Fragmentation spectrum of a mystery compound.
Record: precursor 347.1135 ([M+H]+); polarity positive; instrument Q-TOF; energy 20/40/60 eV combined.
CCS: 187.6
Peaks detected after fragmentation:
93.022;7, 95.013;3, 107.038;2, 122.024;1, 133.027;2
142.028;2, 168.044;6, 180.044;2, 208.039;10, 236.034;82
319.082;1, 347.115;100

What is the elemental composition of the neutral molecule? C14H14F4N4O2
Connectivity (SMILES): n1cc(NC(=O)c2ccc(OCC(F)(F)C(F)F)nc2)cn1CC
